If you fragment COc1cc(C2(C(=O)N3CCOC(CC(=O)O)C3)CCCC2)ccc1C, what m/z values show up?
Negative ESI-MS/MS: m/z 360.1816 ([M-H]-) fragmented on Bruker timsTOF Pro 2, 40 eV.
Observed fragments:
{113.0605, 697}
{162.0683, 41}
{173.0824, 48}
{175.1137, 176}
{177.0924, 54}
{189.1289, 999}
{190.1238, 46}
{202.0865, 29}
{233.1188, 111}
{246.1123, 51}
{254.1537, 93}
{256.1347, 163}
{257.1425, 46}
{271.1574, 46}
{280.1446, 36}
{284.1641, 68}
{286.1813, 351}
{328.1545, 195}
{360.1761, 68}
Ion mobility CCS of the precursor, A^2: 186.3
